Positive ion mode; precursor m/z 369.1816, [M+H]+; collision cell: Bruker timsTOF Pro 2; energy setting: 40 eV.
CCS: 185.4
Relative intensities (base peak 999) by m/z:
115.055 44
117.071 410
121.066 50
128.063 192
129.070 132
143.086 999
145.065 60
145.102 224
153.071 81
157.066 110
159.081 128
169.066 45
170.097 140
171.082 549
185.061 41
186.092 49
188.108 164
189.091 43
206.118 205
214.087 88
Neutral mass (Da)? 368.1736. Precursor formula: C21H25N2O4+. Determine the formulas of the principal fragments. 171.082 C12H11O+; 143.086 C11H11+; 117.071 C9H9+. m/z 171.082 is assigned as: C12H11O+. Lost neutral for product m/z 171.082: C9H14N2O3. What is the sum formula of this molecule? C21H24N2O4. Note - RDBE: 11. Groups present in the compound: carboxylic acid; phenol; urea; benzene ring; piperidine. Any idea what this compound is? 2-(1-{[2-(3-hydroxyphenyl)ethyl]carbamoyl}piperidin-4-yl)benzoic acid. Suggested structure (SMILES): c1(O)cccc(CCNC(=O)N2CCC(c3ccccc3C(=O)O)CC2)c1.
